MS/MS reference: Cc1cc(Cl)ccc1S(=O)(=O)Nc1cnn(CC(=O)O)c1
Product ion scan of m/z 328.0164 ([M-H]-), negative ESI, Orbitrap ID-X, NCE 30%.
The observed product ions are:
peak|mass|Intensity|Ion
1|63.9620|4|O2S-
2|125.0160|16|C7H6Cl-
3|139.0316|11|
4|188.9778|100|C7H6ClO2S-
5|203.9887|19|C7H7ClNO2S-
6|230.0045|6|
7|257.0155|3|
8|284.0264|42|C11H11ClN3O2S-
